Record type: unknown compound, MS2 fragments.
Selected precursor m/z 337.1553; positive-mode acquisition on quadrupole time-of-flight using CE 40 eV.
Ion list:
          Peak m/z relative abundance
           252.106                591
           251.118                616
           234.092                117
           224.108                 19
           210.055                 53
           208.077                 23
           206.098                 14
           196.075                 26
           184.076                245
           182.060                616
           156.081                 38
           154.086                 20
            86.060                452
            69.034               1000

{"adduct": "[M+H]+", "formula": "C20H20N2O3", "smiles": "O=C(NCCCC(=O)Nc1ccc2c(c1)oc1ccccc12)C1CC1"}
